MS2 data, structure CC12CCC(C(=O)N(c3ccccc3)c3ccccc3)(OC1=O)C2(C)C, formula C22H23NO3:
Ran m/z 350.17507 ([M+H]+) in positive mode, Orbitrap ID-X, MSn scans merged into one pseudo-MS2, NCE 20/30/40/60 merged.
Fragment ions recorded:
65.03843 13
77.03843 13
166.06510 13
167.07287 83
168.08070 100
196.07558 56
304.16974 18
350.17462 10
